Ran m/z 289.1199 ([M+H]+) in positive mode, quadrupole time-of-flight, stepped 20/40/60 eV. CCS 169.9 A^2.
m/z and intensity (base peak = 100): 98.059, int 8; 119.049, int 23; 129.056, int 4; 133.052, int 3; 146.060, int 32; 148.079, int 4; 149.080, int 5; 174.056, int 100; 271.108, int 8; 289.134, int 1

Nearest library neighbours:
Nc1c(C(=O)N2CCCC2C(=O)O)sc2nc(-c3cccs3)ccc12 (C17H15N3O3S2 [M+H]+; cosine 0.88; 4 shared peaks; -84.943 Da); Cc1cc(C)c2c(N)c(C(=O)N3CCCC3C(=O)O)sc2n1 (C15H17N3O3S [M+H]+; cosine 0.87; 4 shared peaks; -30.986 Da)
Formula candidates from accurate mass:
C12H17FN2O5 (+1.6 ppm), C8H16N8O2S (+3.2 ppm), C15H16N2O4 (+5.6 ppm), C10H14F2N6O2 (-7.0 ppm); 35 CHNOPSFCl formulas within 10 ppm
Anyone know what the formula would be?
C15H16N2O4
Identify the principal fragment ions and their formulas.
271.108 C15H15N2O3+, 174.056 C10H8NO2+, 146.060 C9H8NO+, 98.059 C5H8NO+
Substance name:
(1s,3s)-3-(5-methoxy-1H-indole-2-amido)cyclobutane-1-carboxylic acid
Molecular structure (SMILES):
C1C(NC(=O)c2cc3cc(OC)ccc3[nH]2)CC1C(=O)O
